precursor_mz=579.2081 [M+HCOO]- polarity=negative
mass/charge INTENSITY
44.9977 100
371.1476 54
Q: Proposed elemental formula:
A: C27H34O11
Q: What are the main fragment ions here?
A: 44.9977 CHO2-
Q: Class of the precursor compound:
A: Lignans, neolignans and related compounds > Lignan glycosides
Q: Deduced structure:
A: COc1ccc(C2OCC3C(c4ccc(OC5OC(CO)C(O)C(O)C5O)c(OC)c4)OCC23)cc1OC
Q: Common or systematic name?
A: Phillyrin
Q: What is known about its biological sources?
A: Forsythia suspensa, Phillyrea latifolia, among others
Q: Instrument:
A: Orbitrap ID-X
Q: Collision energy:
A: NCE 15
